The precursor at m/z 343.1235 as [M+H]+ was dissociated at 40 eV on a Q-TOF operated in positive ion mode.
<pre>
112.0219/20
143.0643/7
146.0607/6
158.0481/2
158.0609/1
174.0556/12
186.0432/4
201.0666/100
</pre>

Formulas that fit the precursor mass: C22H15FN2O (-1.8 ppm), C17H18N4O2S (+3.4 ppm), C10H19FN4O8 (-7.2 ppm), C16H17F3N2O3 (-8.5 ppm); 78 CHNOPSFCl formulas within 10 ppm. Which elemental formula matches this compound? C17H18N4O2S. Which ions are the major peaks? 201.0666 C11H9N2O2+; 186.0432 C10H6N2O2+; 143.0643 C6H11N2S+; 112.0219 C5H6NS+. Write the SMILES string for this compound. COc1ccc(-c2n[nH]cc2C(=O)N(C)Cc2csc(C)n2)cc1.
